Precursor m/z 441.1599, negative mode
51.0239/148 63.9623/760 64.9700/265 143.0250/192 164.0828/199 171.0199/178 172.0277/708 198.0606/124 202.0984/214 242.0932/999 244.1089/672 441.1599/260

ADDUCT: [M-H]-
FORMULA: C22H26N4O4S
FRAGMENTS: 244.1089 C13H14N3O2-, 242.0932 C13H12N3O2-, 202.0984 C11H12N3O-, 172.0277 C9H4N2O2-, 164.0828 C8H10N3O-, 143.0250 C8H3N2O-, 64.9700 HO2S-, 63.9623 O2S-
SMILES: Cc1oc(-c2[nH]ncc2C(=O)N2CCCC2)cc1S(=O)(=O)NCCCc1ccccc1
NAME: 2-METHYL-N-(3-PHENYLPROPYL)-5-[4-(PYRROLIDINE-1-CARBONYL)-1H-PYRAZOL-5-YL]FURAN-3-SULFONAMIDE
INSTRUMENT: Orbitrap ID-X, MSn scans merged into one pseudo-MS2
COLLISION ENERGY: NCE 20/40/45/60 merged
